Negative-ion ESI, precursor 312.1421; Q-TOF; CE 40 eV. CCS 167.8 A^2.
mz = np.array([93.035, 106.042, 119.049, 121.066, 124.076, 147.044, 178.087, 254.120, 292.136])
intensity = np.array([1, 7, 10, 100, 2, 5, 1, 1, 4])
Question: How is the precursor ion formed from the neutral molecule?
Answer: [M-H]-
Question: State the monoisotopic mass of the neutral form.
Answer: 313.1489
Question: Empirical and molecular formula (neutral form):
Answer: C16H21F2NO3
Question: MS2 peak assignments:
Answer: 121.066 C8H9O-, 119.049 C8H7O-, 106.042 C7H6O-
Question: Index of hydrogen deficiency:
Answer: 6
Question: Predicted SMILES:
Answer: CC(C(=O)NCC1(O)CCC(F)(F)CC1)c1cccc(O)c1
Question: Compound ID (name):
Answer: N-[(4,4-difluoro-1-hydroxycyclohexyl)methyl]-2-(3-hydroxyphenyl)propanamide
